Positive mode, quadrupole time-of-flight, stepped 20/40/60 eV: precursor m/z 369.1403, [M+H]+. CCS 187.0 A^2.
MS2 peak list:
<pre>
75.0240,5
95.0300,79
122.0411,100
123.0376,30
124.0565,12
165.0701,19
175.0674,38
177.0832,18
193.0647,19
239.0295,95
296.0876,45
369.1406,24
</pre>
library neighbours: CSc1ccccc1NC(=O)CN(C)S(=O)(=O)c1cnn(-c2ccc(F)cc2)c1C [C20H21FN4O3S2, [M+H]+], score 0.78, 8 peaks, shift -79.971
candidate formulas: C16H21FN4O3S (+3.2 ppm), C19H17F5N2 (+5.0 ppm), C12H25Cl2F3N4O (-7.4 ppm), C13H23Cl2FN6O (+9.7 ppm); 104 CHNOPSFCl formulas within 10 ppm
formula: C16H21FN4O3S
smiles: CCNC(=O)CN(CC)S(=O)(=O)c1cnn(-c2ccc(F)cc2)c1C
